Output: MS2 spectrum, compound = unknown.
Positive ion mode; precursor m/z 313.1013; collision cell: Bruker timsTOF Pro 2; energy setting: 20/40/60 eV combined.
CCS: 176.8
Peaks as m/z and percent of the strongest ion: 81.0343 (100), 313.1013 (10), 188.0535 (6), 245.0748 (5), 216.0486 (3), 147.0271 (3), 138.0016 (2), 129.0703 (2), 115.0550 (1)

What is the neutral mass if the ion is [M+H]+? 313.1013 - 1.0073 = 312.0940 Da.
Formula: C17H16N2O2S, +2.5 ppm, RDBE 11 (one of 56 candidates at 10 ppm).
Assigned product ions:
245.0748 C13H13N2OS+, loss of C4H4O
216.0486 C12H10NOS+, loss of C5H7NO
188.0535 C11H10NS+, loss of C6H7NO2
81.0343 C5H5O+, loss of C12H12N2OS
The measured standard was 2-(4-benzyl-1,3-thiazol-2-yl)-N-[(furan-2-yl)methyl]acetamide (C17H16N2O2S), SMILES O=C(Cc1nc(Cc2ccccc2)cs1)NCc1ccco1.
